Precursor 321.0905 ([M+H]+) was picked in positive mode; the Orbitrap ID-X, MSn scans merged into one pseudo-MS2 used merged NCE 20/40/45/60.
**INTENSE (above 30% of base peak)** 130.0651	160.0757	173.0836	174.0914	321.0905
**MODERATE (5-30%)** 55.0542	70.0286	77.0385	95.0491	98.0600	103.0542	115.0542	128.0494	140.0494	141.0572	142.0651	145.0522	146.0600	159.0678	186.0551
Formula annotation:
C15H16N2O4S
Inferred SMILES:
S1(=O)(=O)CCN(C(=O)c2cc(OC)nc3ccccc23)CC1
